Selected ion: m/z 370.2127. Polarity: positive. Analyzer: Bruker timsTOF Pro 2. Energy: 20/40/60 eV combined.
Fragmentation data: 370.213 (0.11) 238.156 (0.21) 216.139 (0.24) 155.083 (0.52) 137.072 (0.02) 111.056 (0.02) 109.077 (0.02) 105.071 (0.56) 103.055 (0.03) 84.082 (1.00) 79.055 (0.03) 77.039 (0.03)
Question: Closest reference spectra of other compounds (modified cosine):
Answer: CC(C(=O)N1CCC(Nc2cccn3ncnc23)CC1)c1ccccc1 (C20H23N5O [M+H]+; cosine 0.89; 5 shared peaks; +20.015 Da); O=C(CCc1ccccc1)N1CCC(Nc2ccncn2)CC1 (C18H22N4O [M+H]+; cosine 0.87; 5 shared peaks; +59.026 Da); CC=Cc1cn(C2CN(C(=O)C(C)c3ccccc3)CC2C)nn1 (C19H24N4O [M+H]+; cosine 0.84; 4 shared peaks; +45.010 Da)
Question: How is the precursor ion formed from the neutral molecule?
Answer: [M+H]+
Question: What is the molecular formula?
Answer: C21H27N3O3
Question: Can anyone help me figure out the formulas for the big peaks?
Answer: 238.156 C12H20N3O2+; 216.139 C14H18NO+; 155.083 C7H11N2O2+; 105.071 C8H9+; 103.055 C8H7+; 84.082 C5H10N+; 79.055 C6H7+; 77.039 C6H5+
Question: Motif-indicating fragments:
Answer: 84.082 = tetrahydropyridinium (piperidine type), 77.039 = phenyl
Question: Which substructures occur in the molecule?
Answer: amide, benzene ring, piperidine
Question: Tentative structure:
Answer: CC(C(=O)N1CCCCC1c1nnc(C2CCOCC2)o1)c1ccccc1
Question: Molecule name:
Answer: (2R)-1-{2-[5-(oxan-4-yl)-1,3,4-oxadiazol-2-yl]piperidin-1-yl}-2-phenylpropan-1-one
